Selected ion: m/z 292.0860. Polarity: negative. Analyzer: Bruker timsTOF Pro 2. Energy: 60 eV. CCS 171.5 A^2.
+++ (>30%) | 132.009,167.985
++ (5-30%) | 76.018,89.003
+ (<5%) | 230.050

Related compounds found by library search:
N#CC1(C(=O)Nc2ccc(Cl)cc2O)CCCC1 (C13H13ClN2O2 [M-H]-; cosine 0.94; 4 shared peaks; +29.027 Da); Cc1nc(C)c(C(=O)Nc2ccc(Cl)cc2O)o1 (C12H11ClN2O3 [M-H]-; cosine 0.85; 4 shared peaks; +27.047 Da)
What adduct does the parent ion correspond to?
[M-H]-
Neutral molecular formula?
C14H16ClN3O2
Which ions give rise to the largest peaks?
167.985 C7H3ClNO2-, 132.009 C7H2NO2-, 76.018 C5H2N-
Proposed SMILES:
CC(C)c1cc(C(=O)Nc2ccc(Cl)cc2O)n(C)n1
Chemical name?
N-(4-chloro-2-hydroxyphenyl)-1-methyl-3-(propan-2-yl)-1H-pyrazole-5-carboxamide
